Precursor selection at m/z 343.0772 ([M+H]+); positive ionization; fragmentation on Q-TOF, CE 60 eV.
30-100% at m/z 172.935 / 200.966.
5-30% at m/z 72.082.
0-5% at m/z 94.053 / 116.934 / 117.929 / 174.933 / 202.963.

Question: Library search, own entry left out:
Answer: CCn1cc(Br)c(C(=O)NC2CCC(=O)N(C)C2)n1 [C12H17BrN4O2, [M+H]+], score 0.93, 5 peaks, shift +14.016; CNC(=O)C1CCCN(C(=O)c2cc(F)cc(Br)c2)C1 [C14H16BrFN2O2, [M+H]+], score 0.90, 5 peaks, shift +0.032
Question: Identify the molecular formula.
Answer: C13H19BrN4O2
Question: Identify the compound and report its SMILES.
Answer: CCn1ncc(Br)c1C(=O)NC(C)C(=O)N1CCCC1
